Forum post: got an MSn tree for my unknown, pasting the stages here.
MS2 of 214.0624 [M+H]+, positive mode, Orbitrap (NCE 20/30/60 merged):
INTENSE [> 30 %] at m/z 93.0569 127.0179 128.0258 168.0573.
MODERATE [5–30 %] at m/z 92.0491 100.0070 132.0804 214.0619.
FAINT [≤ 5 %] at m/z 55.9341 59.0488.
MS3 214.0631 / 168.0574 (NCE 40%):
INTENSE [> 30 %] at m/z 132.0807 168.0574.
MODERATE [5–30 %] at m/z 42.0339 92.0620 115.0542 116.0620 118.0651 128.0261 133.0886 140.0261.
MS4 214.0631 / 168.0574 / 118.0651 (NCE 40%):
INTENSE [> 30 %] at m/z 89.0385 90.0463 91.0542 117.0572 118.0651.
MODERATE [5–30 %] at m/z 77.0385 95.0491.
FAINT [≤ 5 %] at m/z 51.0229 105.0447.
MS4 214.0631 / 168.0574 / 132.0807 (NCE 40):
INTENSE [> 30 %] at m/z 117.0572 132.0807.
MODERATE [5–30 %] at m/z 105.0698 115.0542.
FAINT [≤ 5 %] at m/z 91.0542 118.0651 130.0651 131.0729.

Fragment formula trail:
C10H13ClNO2+, minus CH2O2 gives C9H11ClN+, minus CH3Cl gives C8H8N+
C10H13ClNO2+, minus CH2O2 gives C9H11ClN+, minus ClH gives C9H10N+
{"formula": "C10H12ClNO2", "smiles": "CC(C)(Nc1ccc(Cl)cc1)C(=O)O"}
